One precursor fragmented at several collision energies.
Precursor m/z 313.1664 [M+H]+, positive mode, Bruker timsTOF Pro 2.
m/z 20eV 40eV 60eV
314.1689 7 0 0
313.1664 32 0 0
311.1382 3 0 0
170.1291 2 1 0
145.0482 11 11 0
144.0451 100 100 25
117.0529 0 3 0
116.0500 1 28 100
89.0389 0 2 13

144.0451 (C9H6NO+) rules the low-energy spectrum, and 116.0500 (C8H6N+) rules the high-energy one.
1. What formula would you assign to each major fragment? 144.0451 C9H6NO+, 116.0500 C8H6N+
2. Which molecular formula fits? C17H20N4O2
3. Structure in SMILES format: N1(C(=O)c2ccc3[nH]ccc3c2)CCCC(N2CCNC2=O)C1
